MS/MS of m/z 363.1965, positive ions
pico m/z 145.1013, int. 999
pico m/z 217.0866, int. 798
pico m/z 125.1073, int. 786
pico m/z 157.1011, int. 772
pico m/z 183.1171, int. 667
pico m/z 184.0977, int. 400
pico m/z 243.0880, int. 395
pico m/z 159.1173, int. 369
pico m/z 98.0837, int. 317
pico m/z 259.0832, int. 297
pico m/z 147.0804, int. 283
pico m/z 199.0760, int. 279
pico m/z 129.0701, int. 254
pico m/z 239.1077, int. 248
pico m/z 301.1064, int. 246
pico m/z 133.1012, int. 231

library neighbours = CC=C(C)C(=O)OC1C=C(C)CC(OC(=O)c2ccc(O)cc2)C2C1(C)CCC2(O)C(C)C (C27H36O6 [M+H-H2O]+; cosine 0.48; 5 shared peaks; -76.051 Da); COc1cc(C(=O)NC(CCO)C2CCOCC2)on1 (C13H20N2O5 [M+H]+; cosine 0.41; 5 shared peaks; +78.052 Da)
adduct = [M+H-2H2O]+
formula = C24H30O5
smiles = O1c2c(CCCC(=O)O)cccc2C2C1CC(O)C2C=CC(O)C(C)CC#CC
name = beraprost
instrument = Orbitrap ID-X
collision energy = 30% (normalized)
